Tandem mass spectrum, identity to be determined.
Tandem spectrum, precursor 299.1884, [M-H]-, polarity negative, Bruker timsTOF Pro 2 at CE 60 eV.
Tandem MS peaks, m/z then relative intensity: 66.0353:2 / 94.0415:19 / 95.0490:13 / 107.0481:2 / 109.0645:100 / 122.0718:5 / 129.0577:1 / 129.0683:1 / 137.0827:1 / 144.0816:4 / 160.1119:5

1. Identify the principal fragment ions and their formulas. 160.1119 C11H14N-, 144.0816 C10H10N-, 122.0718 C6H8N3-, 94.0415 C4H4N3-
2. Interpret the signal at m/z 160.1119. C11H14N-
3. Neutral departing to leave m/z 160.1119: C6H9N3O
4. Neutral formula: C17H24N4O
5. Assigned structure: [nH]1nc(CN2CCOC(c3ccc(CC)cc3)C2)nc1CC
